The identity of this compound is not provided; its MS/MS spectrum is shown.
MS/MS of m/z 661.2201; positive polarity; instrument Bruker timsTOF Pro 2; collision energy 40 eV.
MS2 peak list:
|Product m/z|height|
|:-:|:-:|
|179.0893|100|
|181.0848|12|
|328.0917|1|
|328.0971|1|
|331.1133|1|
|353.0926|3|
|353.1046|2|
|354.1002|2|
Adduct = [2M+H]+
Formula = C14H22N2O3S2
Groups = amide, sulfonamide, thiophene
Smiles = CNS(=O)(=O)CC(=O)NCc1cc2c(s1)CCC(C)(C)C2
